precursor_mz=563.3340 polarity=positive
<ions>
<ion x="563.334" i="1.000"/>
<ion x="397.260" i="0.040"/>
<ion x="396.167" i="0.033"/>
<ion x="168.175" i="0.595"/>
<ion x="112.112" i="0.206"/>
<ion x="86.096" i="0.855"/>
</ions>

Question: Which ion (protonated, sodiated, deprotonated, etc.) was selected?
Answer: [M+H]+
Question: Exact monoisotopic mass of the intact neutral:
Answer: 562.3268
Question: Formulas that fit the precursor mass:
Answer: C31H42N6O4 (-0.1 ppm), C30H55ClO3S2 (-2.5 ppm), C22H49Cl2FN8O3 (-3.8 ppm), C31H47FN2O4S (+4.7 ppm); 122 CHNOPSFCl formulas within 5 ppm
Question: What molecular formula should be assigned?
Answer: C31H42N6O4
Question: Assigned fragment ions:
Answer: 397.260 C23H33N4O2+; 396.167 C20H22N5O4+; 168.175 C11H22N+; 112.112 C7H14N+; 86.096 C5H12N+
Question: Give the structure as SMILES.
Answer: n1cc(OC2CC(C)(C)N(CC)C(C)(C)C2)ccc1C(=O)Nc1ccc(NC(=O)Nc2cc(C(C)(C)C)on2)cc1
Question: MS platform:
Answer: Orbitrap ID-X
Question: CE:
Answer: NCE 20%
